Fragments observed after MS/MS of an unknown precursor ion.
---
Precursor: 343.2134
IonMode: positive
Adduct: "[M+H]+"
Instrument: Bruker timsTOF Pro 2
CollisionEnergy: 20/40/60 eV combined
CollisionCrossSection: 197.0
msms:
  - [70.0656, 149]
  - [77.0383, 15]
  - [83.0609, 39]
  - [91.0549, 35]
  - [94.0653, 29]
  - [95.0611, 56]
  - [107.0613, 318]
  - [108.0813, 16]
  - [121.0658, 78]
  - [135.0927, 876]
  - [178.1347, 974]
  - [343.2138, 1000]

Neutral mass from [M+H]+: 343.2134 - 1.0073 = 342.2061 Da.
formula_candidates=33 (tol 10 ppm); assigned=C19H26N4O2; error=+1.6 ppm; rdbe=9
Main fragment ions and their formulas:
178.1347 C10H16N3+, loss of C9H11NO2
135.0927 C8H11N2+, loss of C11H16N2O2
121.0658 C8H9O+, loss of C11H18N4O
107.0613 C6H7N2+, loss of C13H20N2O2
95.0611 C5H7N2+, loss of C14H20N2O2
91.0549 C7H7+, loss of C12H20N4O2; benzyl/tropylium
83.0609 C4H7N2+, loss of C15H20N2O2
70.0656 C4H8N+, loss of C15H19N3O2
Likely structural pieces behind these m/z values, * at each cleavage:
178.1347 *CN1CCC(c2cnn(C)c2)CC1
121.0658 *Cc1cccc(OC)c1
95.0611 *C(*)c1cnn(C)c1
91.0549 *Cc1cccc(*)c1
Confirmed: C1CC(c2cnn(C)c2)CCN1CC(=O)NCc1cccc(OC)c1 (C19H26N4O2).
